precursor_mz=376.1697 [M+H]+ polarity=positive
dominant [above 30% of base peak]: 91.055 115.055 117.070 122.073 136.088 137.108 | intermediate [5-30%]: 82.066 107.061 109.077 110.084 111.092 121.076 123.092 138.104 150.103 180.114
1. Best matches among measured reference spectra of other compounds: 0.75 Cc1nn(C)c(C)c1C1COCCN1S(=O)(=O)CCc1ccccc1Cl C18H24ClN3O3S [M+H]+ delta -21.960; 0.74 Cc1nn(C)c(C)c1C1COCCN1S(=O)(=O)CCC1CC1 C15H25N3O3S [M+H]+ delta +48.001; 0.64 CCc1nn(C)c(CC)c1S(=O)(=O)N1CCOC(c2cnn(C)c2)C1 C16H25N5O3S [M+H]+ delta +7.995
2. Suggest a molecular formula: C19H25N3O3S
3. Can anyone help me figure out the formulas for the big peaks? 137.108 C8H13N2+; 136.088 C7H10N3+; 121.076 C7H9N2+; 117.070 C9H9+; 115.055 C9H7+; 111.092 C6H11N2+; 109.077 C6H9N2+; 91.055 C7H7+
4. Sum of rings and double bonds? 9
5. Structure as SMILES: Cc1nn(C)c(C)c1C1COCCN1S(=O)(=O)C1CC1c1ccccc1
6. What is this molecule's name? rac-4-{[(1R,2S)-2-phenylcyclopropyl]sulfonyl}-3-(1,3,5-trimethyl-1H-pyrazol-4-yl)morpholine
7. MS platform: Bruker timsTOF Pro 2
8. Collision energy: 60 eV
9. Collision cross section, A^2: 188.9
